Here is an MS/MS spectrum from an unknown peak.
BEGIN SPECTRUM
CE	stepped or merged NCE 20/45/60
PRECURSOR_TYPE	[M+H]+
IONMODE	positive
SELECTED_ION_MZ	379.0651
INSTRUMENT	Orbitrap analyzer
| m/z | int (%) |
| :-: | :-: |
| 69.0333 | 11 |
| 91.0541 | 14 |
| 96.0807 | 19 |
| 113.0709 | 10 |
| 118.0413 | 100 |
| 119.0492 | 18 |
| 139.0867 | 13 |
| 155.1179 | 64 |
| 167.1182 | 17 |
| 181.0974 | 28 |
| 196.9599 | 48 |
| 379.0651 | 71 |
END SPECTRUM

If [M+H]+ is correct, the neutral compound is 379.0651 - 1.0073 = 378.0578 Da.
The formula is C17H19BrN2O3 (-0.2 ppm, RDBE 9).
What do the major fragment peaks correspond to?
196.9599 C8H6BrO+, loss of C9H14N2O2
181.0974 C9H13N2O2+, loss of C8H7BrO
155.1179 C8H15N2O+, loss of C9H5BrO2
118.0413 C8H6O+, loss of C9H14BrN2O2
96.0807 C6H10N+, loss of C11H10BrNO3
Rough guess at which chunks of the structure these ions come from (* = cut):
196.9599 *C1COc2ccc(Br)cc21
181.0974 *C(=O)N1CCC2(CC1)CNC(=O)C2
155.1179 *N1CCC2(CC1)CNC(=O)C2
118.0413 *c1ccc2c(c1)C(*)CO2
The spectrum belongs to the C17H19BrN2O3 compound c12cc(Br)ccc1OCC2C(=O)N1CCC2(CC1)CNC(=O)C2.
